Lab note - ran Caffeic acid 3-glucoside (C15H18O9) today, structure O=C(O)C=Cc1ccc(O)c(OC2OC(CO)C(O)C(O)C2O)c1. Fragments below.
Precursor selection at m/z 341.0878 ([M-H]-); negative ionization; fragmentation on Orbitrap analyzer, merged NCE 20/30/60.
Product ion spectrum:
179.0347 100 C9H7O4-
135.0449 91 C8H7O2-
341.0853 18
134.0372 4 C8H6O2-
